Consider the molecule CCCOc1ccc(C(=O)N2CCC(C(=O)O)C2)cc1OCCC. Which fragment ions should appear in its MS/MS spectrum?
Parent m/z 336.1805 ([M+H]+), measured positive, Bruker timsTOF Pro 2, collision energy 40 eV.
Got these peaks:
Major	137.024, 179.071 [C10H11O3+]
Moderate	109.029 [C6H5O2+], 221.118 [C13H17O3+]
Minor	70.067 [C4H8N+], 96.045 [C5H6NO+], 124.040 [C6H6NO2+], 142.051 [C6H8NO3+]
Collision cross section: 188.2
